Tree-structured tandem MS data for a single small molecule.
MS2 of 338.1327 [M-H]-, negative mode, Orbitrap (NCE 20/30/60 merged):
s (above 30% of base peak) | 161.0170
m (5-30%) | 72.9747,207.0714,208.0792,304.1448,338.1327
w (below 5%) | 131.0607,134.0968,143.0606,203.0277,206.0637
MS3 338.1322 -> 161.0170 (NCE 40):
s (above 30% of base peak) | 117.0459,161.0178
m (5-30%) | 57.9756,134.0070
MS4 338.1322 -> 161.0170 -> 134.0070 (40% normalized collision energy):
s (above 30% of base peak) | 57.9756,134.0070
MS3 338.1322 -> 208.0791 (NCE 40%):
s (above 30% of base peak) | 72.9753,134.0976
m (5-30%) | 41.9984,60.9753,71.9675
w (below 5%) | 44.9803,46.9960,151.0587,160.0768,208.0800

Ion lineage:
C19H20N3OS- -(C11H15NO)-> C8H5N2S- -(CHN)-> C7H4NS-
C19H20N3OS- -(C8H6N2)-> C11H14NOS-
- Which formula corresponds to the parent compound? C19H21N3OS
- 2D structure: Cc1cc(C)c(NC(=O)CSCc2nc3ccccc3[nH]2)c(C)c1
